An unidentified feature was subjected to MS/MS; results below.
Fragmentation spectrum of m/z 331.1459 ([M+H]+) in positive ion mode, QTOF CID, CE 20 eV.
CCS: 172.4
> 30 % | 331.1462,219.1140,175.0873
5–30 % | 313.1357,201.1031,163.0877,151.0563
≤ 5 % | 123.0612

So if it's [M+H]+, the molecule itself is 331.1459 - 1.0073 = 330.1386 Da.
Of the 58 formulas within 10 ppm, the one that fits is C18H19FN2O3 (+2.0 ppm, RDBE 10).
Main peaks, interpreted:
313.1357 C18H18FN2O2+, loss of water (H2O)
151.0563 C9H8FO+, loss of C9H12N2O2
Output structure CCn1c(=O)n(CC(O)COc2ccccc2F)c2ccccc21, formula C18H19FN2O3.
Stereo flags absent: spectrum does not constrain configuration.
